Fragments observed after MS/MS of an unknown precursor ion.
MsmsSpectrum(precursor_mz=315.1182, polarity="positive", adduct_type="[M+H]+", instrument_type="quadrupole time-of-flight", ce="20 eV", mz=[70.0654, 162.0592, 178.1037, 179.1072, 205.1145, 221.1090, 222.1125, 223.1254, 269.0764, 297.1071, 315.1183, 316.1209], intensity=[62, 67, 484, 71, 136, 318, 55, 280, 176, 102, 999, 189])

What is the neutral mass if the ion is [M+H]+? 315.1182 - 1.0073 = 314.1109 Da.
Elemental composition C14H19FN2O3S (+2.8 ppm, RDBE 6), picked from 52 formulas within 10 ppm.
Going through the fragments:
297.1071 C14H18FN2O2S+, loss of water (H2O)
269.0764 C12H14FN2O2S+, loss of C2H6O
223.1254 C12H19N2S+, loss of C2HFO3
221.1090 C12H14FN2O+, loss of C2H6O2S
205.1145 C12H14FN2+, loss of C2H6O3S
178.1037 C11H13FN+, loss of C3H7NO3S
162.0592 C6H12NO2S+, loss of C8H8FNO
70.0654 C4H8N+, loss of C10H12FNO3S
Rough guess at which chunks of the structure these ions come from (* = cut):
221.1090 *NC1CCCN(c2cc(C)ccc2F)C1=O
162.0592 *CCCC(*)NS(=O)(=O)CC
Result: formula C14H19FN2O3S, SMILES C(C)S(=O)(=O)NC1CCCN(c2cc(C)ccc2F)C1=O
